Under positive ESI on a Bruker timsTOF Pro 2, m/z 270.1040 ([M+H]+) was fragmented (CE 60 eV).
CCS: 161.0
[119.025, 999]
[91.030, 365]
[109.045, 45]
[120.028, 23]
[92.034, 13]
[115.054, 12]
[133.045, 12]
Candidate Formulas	C15H12FN3O (+1.1 ppm), C8H20N3O3PS (+1.6 ppm), C7H16FN5O3S (+3.5 ppm), C7H19N5O2S2 (-4.8 ppm); 22 CHNOPSFCl formulas within 10 ppm
Formula	C15H12FN3O
Fragments	119.025 C6H3N2O+; 109.045 C7H6F+
Smiles	N#Cc1cc(C(=O)N2CCC2c2ccccc2F)c[nH]1
Name	4-[2-(2-fluorophenyl)azetidine-1-carbonyl]-1H-pyrrole-2-carbonitrile
